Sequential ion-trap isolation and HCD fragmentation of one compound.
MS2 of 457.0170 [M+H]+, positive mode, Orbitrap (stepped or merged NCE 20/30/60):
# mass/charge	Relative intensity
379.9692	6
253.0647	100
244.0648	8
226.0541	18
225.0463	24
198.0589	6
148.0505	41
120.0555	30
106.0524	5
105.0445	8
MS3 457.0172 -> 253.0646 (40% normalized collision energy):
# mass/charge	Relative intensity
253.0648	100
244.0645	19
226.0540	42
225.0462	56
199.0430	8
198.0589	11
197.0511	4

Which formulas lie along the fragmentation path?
C16H15FIN4O3+ -(C2H7INO2)-> C14H8FN3O+
- Give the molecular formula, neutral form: C16H14FIN4O3
- Translate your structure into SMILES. O=C(NOCCO)c1ccc2cncn2c1Nc1ccc(I)cc1F
